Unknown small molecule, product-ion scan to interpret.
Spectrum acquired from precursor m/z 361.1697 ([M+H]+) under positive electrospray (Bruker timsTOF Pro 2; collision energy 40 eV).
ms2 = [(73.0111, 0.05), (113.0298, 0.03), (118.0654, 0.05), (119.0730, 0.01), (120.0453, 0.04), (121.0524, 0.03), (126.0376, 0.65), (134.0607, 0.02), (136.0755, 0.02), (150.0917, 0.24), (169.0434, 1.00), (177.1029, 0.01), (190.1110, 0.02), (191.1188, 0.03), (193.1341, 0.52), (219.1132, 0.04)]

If [M+H]+ is correct, the neutral compound is 361.1697 - 1.0073 = 360.1624 Da.
Accurate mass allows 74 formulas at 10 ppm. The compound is C18H24N4O2S (+1.2 ppm, 9 rings plus double bonds).
Consistent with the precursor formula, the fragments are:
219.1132 C12H15N2O2+, loss of C6H10N2S
193.1341 C11H17N2O+, loss of C7H8N2OS
169.0434 C7H9N2OS+, loss of C11H16N2O
150.0917 C9H12NO+, loss of C9H13N3OS
126.0376 C6H8NS+, loss of C12H17N3O2
120.0453 C7H6NO+, loss of C11H19N3OS
118.0654 C8H8N+, loss of C10H17N3O2S
What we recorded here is 4-(2-methoxyphenyl)-N-[2-(5-methyl-1,3-thiazol-2-yl)ethyl]piperazine-1-carboxamide, with formula C18H24N4O2S and SMILES COc1ccccc1N1CCN(C(=O)NCCc2ncc(C)s2)CC1.
